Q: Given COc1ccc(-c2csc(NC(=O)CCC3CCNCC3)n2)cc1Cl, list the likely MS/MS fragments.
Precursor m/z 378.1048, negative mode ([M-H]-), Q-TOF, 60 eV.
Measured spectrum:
mass/charge	norm. int.
180.1146	100
181.9605	25
222.9738	18
151.9913	14
186.9971	12
250.9706	10
223.9813	8
182.9680	8
CCS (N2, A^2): 201.6
